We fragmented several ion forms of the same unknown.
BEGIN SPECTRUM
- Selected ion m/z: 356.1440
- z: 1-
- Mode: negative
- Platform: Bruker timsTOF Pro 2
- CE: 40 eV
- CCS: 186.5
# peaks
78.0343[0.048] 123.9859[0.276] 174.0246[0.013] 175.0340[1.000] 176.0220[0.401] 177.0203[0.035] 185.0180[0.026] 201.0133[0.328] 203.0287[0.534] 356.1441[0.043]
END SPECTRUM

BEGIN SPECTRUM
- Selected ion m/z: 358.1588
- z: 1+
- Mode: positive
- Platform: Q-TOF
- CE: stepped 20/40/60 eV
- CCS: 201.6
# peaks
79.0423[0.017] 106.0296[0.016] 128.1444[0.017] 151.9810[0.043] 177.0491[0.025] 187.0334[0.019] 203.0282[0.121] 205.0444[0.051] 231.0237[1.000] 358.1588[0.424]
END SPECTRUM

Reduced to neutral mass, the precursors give 357.1513 from 356.1440 as [M-H]-, 357.1515 from 358.1588 as [M+H]+.
FORMULA: C19H23N3O2S
FRAGMENTS: from the [M+H]+ precursor, 205.0444 C10H9N2OS+, 203.0282 C10H7N2OS+, 151.9810 C6H2NO2S+
SMILES: CC1(C)CCC(NC(=O)c2sccc2NC(=O)c2ccncc2)CC1
